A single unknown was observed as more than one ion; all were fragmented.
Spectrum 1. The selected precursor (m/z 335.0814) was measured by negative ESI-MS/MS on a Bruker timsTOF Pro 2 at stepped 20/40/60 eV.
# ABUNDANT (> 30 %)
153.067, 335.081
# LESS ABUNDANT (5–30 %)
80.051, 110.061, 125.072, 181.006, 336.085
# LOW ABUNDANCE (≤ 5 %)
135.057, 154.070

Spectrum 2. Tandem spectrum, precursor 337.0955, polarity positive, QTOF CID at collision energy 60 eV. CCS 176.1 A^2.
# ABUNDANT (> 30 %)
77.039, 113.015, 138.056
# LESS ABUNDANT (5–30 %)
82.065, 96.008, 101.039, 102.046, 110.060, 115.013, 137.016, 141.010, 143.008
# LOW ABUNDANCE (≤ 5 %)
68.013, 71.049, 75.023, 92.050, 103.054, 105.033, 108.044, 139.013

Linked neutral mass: 336.0887 from 335.0814 as [M-H]-, 336.0882 from 337.0955 as [M+H]+
Formula: C16H17ClN2O4
Fragments: from the [M+H]+ precursor, 138.056 C7H8NO2+; 113.015 C6H6Cl+; 110.060 C6H8NO+; 82.065 C5H8N+; 77.039 C6H5+
Smiles: c1nc(C(=O)NC(CC(=O)O)c2ccccc2Cl)c(C(C)C)o1
